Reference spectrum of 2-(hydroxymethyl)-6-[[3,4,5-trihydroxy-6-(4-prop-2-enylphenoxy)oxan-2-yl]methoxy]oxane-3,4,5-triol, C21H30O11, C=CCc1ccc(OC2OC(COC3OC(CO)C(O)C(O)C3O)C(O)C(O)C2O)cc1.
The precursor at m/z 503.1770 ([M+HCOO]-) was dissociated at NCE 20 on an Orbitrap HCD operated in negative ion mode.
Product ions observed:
strong (>30%): 323.096
medium (5-30%): 59.014 [C2H3O2-] 71.014 [C3H3O2-] 89.024 [C3H5O3-] 101.024 [C4H5O3-] 113.024 [C5H5O3-] 119.035 [C4H7O4-] 125.024 [C6H5O3-] 143.035 [C6H7O4-] 161.046 [C6H9O5-] 179.056 [C6H11O6-] 221.066 [C8H13O7-] 263.076 [C10H15O8-] 457.169
weak (<5%): 131.035 [C5H7O4-]
